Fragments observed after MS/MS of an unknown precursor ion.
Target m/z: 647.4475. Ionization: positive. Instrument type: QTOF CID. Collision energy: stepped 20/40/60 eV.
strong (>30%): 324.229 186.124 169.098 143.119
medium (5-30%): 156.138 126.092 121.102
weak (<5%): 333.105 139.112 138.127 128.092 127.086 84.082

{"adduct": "[2M+H]+", "neutral_mass": "323.2209", "fragments": "324.229 C17H30N3O3+; 186.124 C8H16N3O2+; 169.098 C8H13N2O2+; 156.138 C9H18NO+; 143.119 C7H15N2O+", "diagnostic_ions": "84.082 = tetrahydropyridinium (piperidine type)", "formula": "C17H29N3O3", "rdbe": "5", "groups": "amide, alcohol, urea, piperidine", "smiles": "CC(=O)N1CCC(NC(=O)NC2(CO)CC3CCC2CC3)CC1", "name": "3-(1-acetylpiperidin-4-yl)-1-[2-(hydroxymethyl)bicyclo[2.2.2]octan-2-yl]urea"}
